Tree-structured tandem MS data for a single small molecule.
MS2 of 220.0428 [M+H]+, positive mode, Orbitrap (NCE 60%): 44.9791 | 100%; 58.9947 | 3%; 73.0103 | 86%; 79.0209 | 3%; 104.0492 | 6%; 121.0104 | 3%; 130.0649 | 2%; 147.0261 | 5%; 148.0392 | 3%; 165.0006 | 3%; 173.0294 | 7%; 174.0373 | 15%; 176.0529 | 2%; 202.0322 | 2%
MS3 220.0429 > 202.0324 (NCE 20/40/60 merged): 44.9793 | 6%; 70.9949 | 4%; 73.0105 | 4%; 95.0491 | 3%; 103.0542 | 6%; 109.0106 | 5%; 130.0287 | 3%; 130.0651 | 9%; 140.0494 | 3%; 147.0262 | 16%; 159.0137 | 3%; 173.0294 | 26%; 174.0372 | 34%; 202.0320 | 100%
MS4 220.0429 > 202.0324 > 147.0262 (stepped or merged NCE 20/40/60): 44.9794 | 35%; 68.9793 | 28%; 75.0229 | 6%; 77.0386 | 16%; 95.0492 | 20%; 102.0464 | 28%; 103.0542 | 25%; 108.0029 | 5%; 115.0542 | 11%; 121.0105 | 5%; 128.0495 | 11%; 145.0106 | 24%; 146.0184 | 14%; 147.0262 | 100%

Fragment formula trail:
C11H10NO2S+ -(H2O)-> C11H8NOS+ -(C2HNO)-> C9H7S+
{"formula": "C11H9NO2S", "smiles": "Cc1cnc(-c2cccc(C(=O)O)c2)s1"}
